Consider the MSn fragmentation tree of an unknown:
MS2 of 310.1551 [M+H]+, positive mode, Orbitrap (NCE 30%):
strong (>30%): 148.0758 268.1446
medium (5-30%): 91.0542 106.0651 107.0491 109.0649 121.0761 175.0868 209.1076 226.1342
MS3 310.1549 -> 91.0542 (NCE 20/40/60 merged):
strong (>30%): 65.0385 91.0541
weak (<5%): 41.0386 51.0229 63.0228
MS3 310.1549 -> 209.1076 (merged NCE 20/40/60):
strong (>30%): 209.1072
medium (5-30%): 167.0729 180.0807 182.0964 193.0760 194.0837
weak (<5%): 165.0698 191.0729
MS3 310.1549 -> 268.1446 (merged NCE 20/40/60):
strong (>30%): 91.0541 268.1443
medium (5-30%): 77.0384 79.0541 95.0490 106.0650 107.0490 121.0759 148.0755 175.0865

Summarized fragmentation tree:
C18H20N3O2+ -(C11H13N3O2)-> C7H7+
C18H20N3O2+ -(C4H7NO2)-> C14H13N2+
C18H20N3O2+ -(C2H2O)-> C16H18N3O+
FORMULA: C18H19N3O2
CLASS: Organoheterocyclic compounds / Azobenzenes
NAME: Diacetazotol
SMILES: c1cc(N=Nc2ccccc2C)cc(C)c1N(C(C)=O)C(C)=O
